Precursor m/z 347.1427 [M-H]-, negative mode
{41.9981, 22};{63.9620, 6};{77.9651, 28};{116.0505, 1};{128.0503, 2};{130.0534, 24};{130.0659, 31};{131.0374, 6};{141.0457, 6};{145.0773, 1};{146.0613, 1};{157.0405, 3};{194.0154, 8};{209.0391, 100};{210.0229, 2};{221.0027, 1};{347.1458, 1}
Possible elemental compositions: C17H26ClFO4 (-1.1 ppm), C18H24N2O3S (-2.3 ppm), C9H23F2N6O4P (+3.8 ppm); 37 CHNOPSFCl formulas within 5 ppm
Which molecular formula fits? C18H24N2O3S
Structure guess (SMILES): Cn1cc(S(=O)(=O)NC(=O)CCCC2CCCC2)c2ccccc21
Instrument: Orbitrap ID-X
Which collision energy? NCE 60
